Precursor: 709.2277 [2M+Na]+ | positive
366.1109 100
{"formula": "C14H21N3O5S", "instrument": "Bruker timsTOF Pro 2", "collision_energy": "60 eV", "ccs": "268.5"}
